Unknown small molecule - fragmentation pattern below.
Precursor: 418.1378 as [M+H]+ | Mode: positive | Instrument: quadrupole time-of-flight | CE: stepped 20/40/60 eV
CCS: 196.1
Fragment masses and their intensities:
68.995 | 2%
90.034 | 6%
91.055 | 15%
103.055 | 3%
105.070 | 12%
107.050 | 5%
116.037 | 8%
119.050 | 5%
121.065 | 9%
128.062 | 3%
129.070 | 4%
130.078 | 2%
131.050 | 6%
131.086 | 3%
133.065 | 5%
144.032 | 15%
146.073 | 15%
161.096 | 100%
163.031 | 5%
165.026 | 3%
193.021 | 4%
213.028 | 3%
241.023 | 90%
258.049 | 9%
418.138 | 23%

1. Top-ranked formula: C21H18F3N3O3
2. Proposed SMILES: COc1ccccc1C1(CNC(=O)c2cccc(-c3noc(C(F)(F)F)n3)c2)CC1
